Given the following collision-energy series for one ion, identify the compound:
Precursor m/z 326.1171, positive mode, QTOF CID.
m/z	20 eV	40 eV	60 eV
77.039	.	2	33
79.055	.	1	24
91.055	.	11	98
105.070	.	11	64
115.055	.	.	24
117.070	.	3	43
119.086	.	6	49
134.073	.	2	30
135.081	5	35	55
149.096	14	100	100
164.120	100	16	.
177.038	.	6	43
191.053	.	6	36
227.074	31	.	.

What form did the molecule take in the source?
[M+H]+
Neutral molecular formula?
C14H19N3O4S
Structure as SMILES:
COc1cc(C(C)C)c(S(=O)(=O)Nc2nonc2C)cc1C
